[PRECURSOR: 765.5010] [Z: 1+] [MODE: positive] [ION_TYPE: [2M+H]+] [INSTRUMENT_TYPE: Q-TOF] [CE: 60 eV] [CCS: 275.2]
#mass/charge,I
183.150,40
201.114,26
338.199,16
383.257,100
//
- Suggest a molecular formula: C21H30N6O
- Structure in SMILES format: CN(C)CC1(CNC(=O)N2CCn3c(nnc3-c3ccccc3)C2)CCCC1
